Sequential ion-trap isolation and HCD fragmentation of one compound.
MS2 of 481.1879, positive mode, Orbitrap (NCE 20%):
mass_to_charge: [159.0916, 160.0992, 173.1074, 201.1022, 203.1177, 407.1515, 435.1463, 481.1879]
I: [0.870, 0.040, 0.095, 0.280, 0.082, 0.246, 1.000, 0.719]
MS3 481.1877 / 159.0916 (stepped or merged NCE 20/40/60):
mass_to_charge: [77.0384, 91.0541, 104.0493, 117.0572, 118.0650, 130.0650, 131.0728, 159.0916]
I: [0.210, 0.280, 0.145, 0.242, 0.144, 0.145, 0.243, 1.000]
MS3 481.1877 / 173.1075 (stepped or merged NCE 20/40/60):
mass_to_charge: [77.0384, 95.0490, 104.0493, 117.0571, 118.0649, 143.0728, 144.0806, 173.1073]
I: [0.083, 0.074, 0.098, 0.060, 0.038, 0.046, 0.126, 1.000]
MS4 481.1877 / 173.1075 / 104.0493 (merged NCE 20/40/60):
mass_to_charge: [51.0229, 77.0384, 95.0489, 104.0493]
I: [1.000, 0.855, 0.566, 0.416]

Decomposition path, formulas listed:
C25H26FN4O5+, minus C15H15FN2O5 gives C10H11N2+
C25H26FN4O5+, minus C14H13FN2O5 gives C11H13N2+, minus C4H7N gives C7H6N+
1. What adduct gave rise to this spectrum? [M+H]+
2. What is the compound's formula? C25H25FN4O5
3. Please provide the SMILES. CCOC(=O)c1nn(-c2ccc(F)cc2)c(=O)cc1OCC(=O)N1CCN(c2ccccc2)CC1
